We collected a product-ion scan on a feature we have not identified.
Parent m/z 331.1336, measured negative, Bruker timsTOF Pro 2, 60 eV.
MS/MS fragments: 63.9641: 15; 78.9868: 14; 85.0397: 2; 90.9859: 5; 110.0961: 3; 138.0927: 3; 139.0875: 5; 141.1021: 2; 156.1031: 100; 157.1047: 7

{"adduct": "[M-H]-", "precursor_ion": "C14H23N2O5S-", "formula": "C14H24N2O5S", "groups": "carboxylic acid, urea, piperidine", "smiles": "CN(C(=O)N1CCC(CCC(=O)O)CC1)C1CCS(=O)(=O)C1"}
